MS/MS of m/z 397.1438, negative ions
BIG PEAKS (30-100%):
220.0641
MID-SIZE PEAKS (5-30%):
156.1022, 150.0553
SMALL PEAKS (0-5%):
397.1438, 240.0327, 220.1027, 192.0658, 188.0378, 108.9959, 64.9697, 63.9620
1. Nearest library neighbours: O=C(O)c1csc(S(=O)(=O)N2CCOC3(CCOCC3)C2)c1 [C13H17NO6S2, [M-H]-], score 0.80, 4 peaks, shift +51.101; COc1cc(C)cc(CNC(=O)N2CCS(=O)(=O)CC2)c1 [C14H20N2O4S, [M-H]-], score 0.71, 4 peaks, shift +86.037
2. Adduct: [M-H]-
3. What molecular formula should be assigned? C18H26N2O6S
4. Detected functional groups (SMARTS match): ester; amide; methoxy; sulfonamide; benzene ring; piperidine
5. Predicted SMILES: CCOC(=O)C1CCN(S(=O)(=O)CCNC(=O)c2ccc(OC)cc2)CC1
6. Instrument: Orbitrap ID-X
7. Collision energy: NCE 20%
